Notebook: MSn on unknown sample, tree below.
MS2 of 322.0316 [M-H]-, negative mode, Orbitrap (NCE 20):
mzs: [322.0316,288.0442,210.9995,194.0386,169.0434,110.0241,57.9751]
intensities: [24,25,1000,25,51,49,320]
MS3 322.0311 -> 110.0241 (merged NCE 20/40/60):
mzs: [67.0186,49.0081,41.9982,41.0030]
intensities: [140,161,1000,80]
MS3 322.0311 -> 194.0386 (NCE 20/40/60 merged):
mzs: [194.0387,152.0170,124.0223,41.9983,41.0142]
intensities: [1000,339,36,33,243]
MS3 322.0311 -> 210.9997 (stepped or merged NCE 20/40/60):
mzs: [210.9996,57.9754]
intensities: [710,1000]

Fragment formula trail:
C13H12N3O3S2- -(C8H8N2OS2)-> C5H4NO2-
C13H12N3O3S2- -(C5H5NO2)-> C8H7N2OS2-
{"formula": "C13H13N3O3S2", "smiles": "Cc1sc(NC(=S)NC(=O)c2ccco2)c(C(N)=O)c1C"}
